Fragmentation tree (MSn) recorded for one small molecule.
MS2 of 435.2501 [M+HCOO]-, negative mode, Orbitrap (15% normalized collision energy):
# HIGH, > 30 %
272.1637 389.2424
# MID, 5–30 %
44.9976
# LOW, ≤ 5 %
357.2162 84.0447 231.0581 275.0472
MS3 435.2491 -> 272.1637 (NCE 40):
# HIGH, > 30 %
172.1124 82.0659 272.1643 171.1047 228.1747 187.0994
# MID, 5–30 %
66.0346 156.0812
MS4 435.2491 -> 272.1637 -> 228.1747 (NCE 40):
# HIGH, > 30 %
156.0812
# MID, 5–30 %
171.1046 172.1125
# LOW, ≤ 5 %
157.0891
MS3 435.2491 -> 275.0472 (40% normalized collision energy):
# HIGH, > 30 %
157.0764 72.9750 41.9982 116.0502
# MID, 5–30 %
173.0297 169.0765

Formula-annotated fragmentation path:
C23H35N2O6- -(C6H13NO4)-> C17H22NO2- -(CO2)-> C16H22N-
Q: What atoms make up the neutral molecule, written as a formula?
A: C22H34N2O4
Q: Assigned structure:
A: O=C(NCCCC(=O)OC)C(CC(C)C)NC(=O)c1ccc(C(C)(C)C)cc1
